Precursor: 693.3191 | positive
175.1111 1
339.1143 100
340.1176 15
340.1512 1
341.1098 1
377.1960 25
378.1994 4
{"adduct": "[2M+Na]+", "formula": "C17H22FN3O3", "smiles": "O=C(O)C1CCCN1CC(=O)N1CCN(c2ccc(F)cc2)CC1", "instrument": "Bruker timsTOF Pro 2", "collision_energy": "60 eV", "ccs": "263.2"}
